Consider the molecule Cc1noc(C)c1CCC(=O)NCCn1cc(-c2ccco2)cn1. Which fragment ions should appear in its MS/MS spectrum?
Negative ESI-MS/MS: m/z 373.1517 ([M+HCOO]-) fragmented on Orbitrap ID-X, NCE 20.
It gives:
m/z	RA
44.998	100
133.040	18
327.146	42
